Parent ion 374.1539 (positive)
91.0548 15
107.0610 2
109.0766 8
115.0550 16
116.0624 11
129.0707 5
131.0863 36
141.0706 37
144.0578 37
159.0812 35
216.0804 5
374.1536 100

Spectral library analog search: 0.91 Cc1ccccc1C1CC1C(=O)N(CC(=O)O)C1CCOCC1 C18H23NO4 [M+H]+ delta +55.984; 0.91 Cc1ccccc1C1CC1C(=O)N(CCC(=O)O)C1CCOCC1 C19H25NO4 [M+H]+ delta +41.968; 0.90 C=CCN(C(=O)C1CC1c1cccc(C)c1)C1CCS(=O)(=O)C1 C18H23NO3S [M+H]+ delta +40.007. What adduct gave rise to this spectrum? [M+H]+. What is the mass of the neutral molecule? 373.1460. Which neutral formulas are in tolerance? C19H23N3O3S (+1.6 ppm), C14H18F3N7O2 (-2.1 ppm), C13H28NO9P (-9.5 ppm); 88 CHNOPSFCl formulas within 10 ppm. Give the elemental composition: C19H23N3O3S. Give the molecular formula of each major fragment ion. 159.0812 C11H11O+; 144.0578 C5H10N3S+; 141.0706 C11H9+; 131.0863 C10H11+; 115.0550 C9H7+. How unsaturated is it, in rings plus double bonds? 10. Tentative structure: c1ccc(C)c(C2CC2C(=O)N2CCS(=O)(=O)CC2c2cnn(C)c2)c1. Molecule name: 3-(1-methyl-1H-pyrazol-4-yl)-4-[2-(2-methylphenyl)cyclopropanecarbonyl]-1lambda6-thiomorpholine-1,1-dione. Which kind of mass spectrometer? Bruker timsTOF Pro 2. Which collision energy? 20/40/60 eV combined. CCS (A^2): 197.9.
